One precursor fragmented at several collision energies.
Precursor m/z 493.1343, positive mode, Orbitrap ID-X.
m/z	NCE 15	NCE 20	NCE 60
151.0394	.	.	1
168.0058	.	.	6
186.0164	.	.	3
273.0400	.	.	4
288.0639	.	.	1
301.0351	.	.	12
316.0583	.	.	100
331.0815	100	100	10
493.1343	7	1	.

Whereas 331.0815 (C17H15O7+) is the most intense fragment under gentle conditions, 316.0583 (C16H12O7+) prevails under harsh ones.
Give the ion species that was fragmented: [M+H]+. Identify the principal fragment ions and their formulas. 331.0815 C17H15O7+, 316.0583 C16H12O7+, 301.0351 C15H9O7+. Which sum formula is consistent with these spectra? C23H24O12. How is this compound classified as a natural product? Shikimates and Phenylpropanoids / Flavonoids. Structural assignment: COc1cc(-c2cc(=O)c3c(O)c(OC)c(OC4OC(CO)C(O)C(O)C4O)cc3o2)ccc1O. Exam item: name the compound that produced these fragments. jaceoside.
